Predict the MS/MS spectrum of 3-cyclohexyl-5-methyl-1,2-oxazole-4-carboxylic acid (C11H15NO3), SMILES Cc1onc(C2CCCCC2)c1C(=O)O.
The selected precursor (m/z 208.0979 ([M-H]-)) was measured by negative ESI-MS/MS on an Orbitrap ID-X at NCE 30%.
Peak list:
strong (>30%): 164.1073 [C10H14NO-] 82.0293 [C4H4NO-]
medium (5-30%): 208.0971 [C11H14NO3-] 65.9980 [C3NO-] 55.0184 40.0188
weak (<5%): 146.0969 [C10H12N-] 122.0970 [C8H12N-] 41.0028
